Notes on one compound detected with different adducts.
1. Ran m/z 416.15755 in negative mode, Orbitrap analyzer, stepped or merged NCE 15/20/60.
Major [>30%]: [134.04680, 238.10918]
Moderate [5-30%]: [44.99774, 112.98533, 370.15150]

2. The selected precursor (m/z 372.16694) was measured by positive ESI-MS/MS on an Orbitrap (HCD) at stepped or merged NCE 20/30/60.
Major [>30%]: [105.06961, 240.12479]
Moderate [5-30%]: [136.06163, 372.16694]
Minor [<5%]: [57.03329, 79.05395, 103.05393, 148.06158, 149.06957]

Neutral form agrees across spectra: 371.1593 from 416.15755 as [M+HCOO]-; 371.1597 from 372.16694 as [M+H]+.
FORMULA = C18H21N5O4
FRAGMENTS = from the [M+H]+ precursor, 240.12479 C13H14N5+, 136.06163 C5H6N5+, 105.06961 C8H9+, 79.05395 C6H7+
SMILES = OCC1OC(n2cnc3c(NCCc4ccccc4)ncnc32)C(O)C1O
